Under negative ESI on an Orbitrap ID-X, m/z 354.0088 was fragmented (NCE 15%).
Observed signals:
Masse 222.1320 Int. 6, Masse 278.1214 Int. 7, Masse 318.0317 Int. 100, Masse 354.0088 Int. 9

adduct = [M+Cl]-
neutral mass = 319.0392
formula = C14H11Cl2N5
fragments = 318.0317 C14H10Cl2N5-
smiles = Clc1ccc(CNc2cc(-n3ccnc3)ncn2)c(Cl)c1
